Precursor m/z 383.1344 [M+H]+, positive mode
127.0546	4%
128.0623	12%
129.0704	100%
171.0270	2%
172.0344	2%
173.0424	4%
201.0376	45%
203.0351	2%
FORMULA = C20H19FN4OS
FRAGMENTS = 201.0376 C12H9OS+, 173.0424 C11H9S+, 128.0623 C5H7FN3+
SMILES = Cc1cc(C(=O)N2CCN(c3ncc(F)cn3)CC2)sc1-c1ccccc1
NAME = 5-fluoro-2-[4-(4-methyl-5-phenylthiophene-2-carbonyl)piperazin-1-yl]pyrimidine
INSTRUMENT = Bruker timsTOF Pro 2
COLLISION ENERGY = 60 eV
CCS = 195.6
